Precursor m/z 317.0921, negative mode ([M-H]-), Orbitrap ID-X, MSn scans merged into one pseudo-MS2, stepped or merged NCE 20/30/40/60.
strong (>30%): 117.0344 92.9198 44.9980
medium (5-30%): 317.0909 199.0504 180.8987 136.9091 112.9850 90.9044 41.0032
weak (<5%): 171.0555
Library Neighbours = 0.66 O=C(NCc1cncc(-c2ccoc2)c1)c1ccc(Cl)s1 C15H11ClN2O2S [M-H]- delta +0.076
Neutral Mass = 318.1004
Candidate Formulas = C14H23ClN2S2 (+0.8 ppm), C19H17ClF2 (+2.2 ppm), C10H22O9S (+2.9 ppm), C19H14N2O3 (-3.4 ppm), C13H19ClN2O5 (+3.5 ppm); 36 CHNOPSFCl formulas within 5 ppm
Formula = C19H14N2O3
Smiles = O=C(NCc1cncc(-c2ccoc2)c1)c1cc2ccccc2o1
